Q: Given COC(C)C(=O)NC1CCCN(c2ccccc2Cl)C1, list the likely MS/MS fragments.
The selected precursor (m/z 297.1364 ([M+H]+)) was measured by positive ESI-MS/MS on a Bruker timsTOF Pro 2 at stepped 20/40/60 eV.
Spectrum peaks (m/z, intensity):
84.082(3) (C5H10N+)
111.001(10) (C6H4Cl+)
112.077(3) (C6H10NO+)
117.060(2) (C8H7N+)
118.067(3) (C8H8N+)
130.066(6) (C9H8N+)
138.012(19) (C7H5ClN+)
140.027(9) (C7H7ClN+)
144.082(3) (C10H10N+)
152.028(7) (C8H7ClN+)
158.097(3) (C11H12N+)
159.105(3) (C11H13N+)
164.027(2) (C9H7ClN+)
166.043(12) (C9H9ClN+)
170.119(12) (C9H16NO2+)
194.074(100) (C11H13ClN+)
297.137(74) (C15H22ClN2O2+)
